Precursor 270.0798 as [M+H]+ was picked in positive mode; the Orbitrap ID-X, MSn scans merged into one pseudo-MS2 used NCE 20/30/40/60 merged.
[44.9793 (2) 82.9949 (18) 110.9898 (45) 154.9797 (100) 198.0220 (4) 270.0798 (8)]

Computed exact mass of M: 269.0722
Formula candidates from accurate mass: C12H15NO4S (+1.3 ppm), C11H13FN3O2P (-1.6 ppm), C9H16FNO5S (-3.0 ppm), C7H10F3N5O3 (-3.9 ppm), C13H8FN5O (+4.6 ppm); 12 CHNOPSFCl formulas within 5 ppm
Give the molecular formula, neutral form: C12H15NO4S
Which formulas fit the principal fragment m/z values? 154.9797 C6H3O3S+, 110.9898 C5H3OS+, 82.9949 C4H3S+
Write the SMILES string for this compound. CCC1COCCN1C(=O)c1ccc(C(=O)O)s1
